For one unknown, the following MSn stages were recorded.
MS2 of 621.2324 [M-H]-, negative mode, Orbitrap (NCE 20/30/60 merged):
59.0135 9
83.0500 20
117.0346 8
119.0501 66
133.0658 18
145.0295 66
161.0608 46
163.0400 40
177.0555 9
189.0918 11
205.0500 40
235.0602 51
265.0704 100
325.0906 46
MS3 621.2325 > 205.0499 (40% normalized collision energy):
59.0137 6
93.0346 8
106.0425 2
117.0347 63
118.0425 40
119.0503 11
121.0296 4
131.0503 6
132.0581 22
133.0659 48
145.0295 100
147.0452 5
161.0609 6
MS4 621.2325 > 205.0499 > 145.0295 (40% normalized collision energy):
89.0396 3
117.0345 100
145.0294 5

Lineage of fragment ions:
C34H37O11- -(C23H28O7)-> C11H9O4- -(C2H4O2)-> C9H5O2-
formula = C34H38O11
class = Phenylpropanoids and polyketides > Diarylheptanoids > Linear diarylheptanoids
smiles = O=C(CCc1ccc(O)cc1)CC(CCc1ccc(O)cc1)OC1OC(COC(=O)C=Cc2ccc(O)cc2)C(O)C(O)C1O
